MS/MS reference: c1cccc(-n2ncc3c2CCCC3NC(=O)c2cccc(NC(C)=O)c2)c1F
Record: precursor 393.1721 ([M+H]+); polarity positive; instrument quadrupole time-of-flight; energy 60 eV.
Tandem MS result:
92.050 21
94.066 31
110.041 18
122.041 40
148.057 23
168.080 14
173.058 14
174.069 18
186.068 16
187.067 28
188.087 27
198.072 22
199.067 36
200.075 83
213.082 36
215.098 100
Ion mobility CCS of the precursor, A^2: 199.8
